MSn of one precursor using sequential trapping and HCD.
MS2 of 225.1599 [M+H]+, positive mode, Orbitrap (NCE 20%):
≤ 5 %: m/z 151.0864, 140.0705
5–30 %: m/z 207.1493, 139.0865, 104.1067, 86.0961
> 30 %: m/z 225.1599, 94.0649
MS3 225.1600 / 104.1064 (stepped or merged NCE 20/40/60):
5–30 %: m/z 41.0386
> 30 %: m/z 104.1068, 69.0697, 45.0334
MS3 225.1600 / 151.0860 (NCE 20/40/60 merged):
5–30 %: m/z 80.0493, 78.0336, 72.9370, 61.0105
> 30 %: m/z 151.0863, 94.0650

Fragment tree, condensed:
C12H21N2O2+, minus C7H7NO gives C5H14NO+
C12H21N2O2+, minus C4H10O gives C8H11N2O+
{"formula": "C12H20N2O2", "smiles": "CC(C)C(CO)NC(=O)C(C)n1cccc1"}
